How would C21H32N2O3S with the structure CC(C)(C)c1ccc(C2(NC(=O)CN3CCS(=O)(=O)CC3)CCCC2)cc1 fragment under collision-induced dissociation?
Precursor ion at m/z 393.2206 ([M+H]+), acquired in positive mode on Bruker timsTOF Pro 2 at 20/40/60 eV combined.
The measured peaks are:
(105.071,3) (119.086,4) (132.094,6) (147.117,35) (148.043,23) (193.065,23) (201.164,100)
